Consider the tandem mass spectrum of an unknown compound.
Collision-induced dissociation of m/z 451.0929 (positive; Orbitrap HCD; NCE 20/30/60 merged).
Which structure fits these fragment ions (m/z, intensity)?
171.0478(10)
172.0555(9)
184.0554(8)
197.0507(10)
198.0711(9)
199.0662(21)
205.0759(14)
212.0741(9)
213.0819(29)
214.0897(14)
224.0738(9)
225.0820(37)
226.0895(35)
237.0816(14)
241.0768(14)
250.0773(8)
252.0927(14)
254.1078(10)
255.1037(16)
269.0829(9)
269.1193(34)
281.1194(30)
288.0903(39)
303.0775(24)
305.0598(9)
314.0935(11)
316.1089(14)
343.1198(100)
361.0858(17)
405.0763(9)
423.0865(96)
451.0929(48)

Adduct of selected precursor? [M+H]+
Which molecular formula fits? C17H16FN6O6P
Sum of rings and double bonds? 13
Class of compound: Organoheterocyclic compounds > Pyridines and derivatives > Phenylpyridines
Substructures: phosphate, carbamate, benzene ring, pyridine, aryl fluoride
2D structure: Cn1nnc(-c2ccc(-c3ccc(N4CC(COP(=O)(O)O)OC4=O)cc3F)cn2)n1
Record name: Tedizolid phosphate
